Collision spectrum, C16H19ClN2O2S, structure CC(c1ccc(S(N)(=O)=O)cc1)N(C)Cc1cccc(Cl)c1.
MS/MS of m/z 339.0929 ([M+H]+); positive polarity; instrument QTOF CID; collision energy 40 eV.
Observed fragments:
tall (30-100%) | 120.0810 / 121.0653 / 125.0155 / 184.0432
medium (5-30%) | 77.0388 / 91.0547 / 93.0701 / 103.0544 / 104.0616 / 105.0699 / 156.0581 / 167.0168
short (0-5%) | 79.9800 / 106.0678
Collision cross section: 183.9
